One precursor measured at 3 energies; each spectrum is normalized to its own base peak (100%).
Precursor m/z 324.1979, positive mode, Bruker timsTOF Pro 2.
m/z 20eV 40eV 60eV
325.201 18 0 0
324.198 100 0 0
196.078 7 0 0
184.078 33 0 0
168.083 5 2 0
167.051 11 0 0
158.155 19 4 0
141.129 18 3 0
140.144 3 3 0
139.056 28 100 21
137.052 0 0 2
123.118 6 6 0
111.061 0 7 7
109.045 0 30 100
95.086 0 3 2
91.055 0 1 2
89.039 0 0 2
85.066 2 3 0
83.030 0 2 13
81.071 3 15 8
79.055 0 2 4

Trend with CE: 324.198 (C18H27FNO3+) dominant early, 109.045 (C7H6F+) dominant late.
- What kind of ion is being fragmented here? [M+H]+
- Assign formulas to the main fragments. 184.078 C9H11FNO2+; 167.051 C9H8FO2+; 158.155 C9H20NO+; 141.129 C9H17O+; 139.056 C8H8FO+; 109.045 C7H6F+; 83.030 C5H4F+; 81.071 C6H9+
- What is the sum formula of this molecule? C18H26FNO3
- Deduced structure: COc1ccc(F)cc1CC(=O)NCC1CCCOC1C(C)C
